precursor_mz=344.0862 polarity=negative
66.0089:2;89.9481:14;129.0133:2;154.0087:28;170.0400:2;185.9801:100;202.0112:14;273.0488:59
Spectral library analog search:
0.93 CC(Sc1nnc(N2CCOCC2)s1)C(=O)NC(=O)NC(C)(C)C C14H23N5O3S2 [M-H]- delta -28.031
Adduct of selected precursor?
[M-H]-
What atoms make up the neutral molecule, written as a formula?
C12H19N5O3S2
Major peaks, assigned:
273.0488 C9H13N4O2S2-, 202.0112 C6H8N3OS2-, 185.9801 C5H4N3OS2-, 154.0087 C5H4N3OS-
Neutral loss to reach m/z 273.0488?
C3H5NO
Write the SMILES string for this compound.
CCNC(=O)NC(=O)C(C)Sc1nnc(N2CCOCC2)s1
MS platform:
Bruker timsTOF Pro 2
Collision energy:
stepped 20/40/60 eV
Collision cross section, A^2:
181.6
